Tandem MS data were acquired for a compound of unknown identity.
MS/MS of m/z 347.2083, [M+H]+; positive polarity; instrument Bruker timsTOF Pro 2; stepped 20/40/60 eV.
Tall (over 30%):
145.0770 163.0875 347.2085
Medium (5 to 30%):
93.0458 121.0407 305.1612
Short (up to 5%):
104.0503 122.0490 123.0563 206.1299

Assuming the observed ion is [M+H]+, M is 347.2083 - 1.0073 = 346.2010 Da.
Exam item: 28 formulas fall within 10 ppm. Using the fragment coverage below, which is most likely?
C18H26N4O3 +1.5 ppm, 100%
C12H27N8O2P +4.5 ppm, 62%
C16H23FN8 -5.6 ppm, 79%
C14H22N10O +9.3 ppm, 100%
Fragment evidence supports C18H26N4O3 and C14H22N10O equally; accepted formula C18H26N4O3 at +1.5 ppm with RDBE 8.
The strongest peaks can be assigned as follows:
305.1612 C15H21N4O3+, loss of propene (C3H6)
163.0875 C9H11N2O+, loss of C9H16N2O2
145.0770 C9H9N2+, loss of C9H18N2O3
121.0407 C6H5N2O+, loss of C12H22N2O2
93.0458 C5H5N2+, loss of C13H22N2O3
Candidate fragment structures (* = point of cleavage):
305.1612 *Nc1ncccc1C(=O)NC1CCN(C2CCOCC2)C1=O
163.0875 *C(=O)c1cccnc1NC(C)C
93.0458 *Nc1ncccc1*
The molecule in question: N-[1-(oxan-4-yl)-2-oxopyrrolidin-3-yl]-2-[(propan-2-yl)amino]pyridine-3-carboxamide (C18H26N4O3), SMILES CC(C)Nc1ncccc1C(=O)NC1CCN(C2CCOCC2)C1=O.
